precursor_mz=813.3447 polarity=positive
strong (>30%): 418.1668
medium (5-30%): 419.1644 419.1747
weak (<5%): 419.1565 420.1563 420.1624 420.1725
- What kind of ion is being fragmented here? [2M+Na]+
- Suggest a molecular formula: C21H25N5OS
- Instrument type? Bruker timsTOF Pro 2
- Which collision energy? 20 eV
- Collision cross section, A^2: 272.2
